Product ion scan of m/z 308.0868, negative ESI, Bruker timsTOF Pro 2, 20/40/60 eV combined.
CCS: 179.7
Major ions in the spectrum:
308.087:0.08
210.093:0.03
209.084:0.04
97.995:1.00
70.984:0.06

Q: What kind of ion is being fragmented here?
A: [M-H]-
Q: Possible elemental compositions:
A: C17H15N3OS (+1.6 ppm), C22H12FN (-4.2 ppm), C8H14F2N7O2P (+8.4 ppm); 48 CHNOPSFCl formulas within 10 ppm
Q: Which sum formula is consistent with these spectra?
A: C17H15N3OS
Q: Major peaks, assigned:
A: 209.084 C14H11NO-; 97.995 C3H2N2S-
Q: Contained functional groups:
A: amide; thioether; benzene ring; imidazole
Q: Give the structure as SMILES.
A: O=C(Nc1ccccc1)c1ccc(CSc2ncc[nH]2)cc1
